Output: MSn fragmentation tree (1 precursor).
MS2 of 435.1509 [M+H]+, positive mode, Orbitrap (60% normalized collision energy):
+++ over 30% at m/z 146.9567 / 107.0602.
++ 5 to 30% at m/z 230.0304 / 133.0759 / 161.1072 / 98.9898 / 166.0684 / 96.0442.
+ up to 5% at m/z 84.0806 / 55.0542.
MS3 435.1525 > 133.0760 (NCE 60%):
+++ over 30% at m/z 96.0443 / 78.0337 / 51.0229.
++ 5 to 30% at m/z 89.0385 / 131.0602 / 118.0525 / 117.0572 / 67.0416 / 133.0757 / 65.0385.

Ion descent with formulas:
C20H27N4O3S2+ -(C12H18N2O3S2)-> C8H9N2+
formula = C20H26N4O3S2
smiles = O=C(NC1CCN(c2ccccn2)CC1)C1CCCCN1S(=O)(=O)c1cccs1
